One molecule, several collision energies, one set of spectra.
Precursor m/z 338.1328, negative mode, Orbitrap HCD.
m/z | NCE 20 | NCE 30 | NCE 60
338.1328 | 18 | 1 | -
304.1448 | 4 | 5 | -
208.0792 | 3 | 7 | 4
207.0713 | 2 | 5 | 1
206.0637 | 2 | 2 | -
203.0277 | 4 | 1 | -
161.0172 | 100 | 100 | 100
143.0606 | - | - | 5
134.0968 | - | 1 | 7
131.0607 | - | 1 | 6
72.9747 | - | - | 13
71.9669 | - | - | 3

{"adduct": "[M-H]-", "fragments": "161.0172 C8H5N2S-, 72.9747 C2HOS-", "formula": "C19H21N3OS", "smiles": "Cc1cc(C)c(NC(=O)CSCc2nc3ccccc3[nH]2)c(C)c1"}
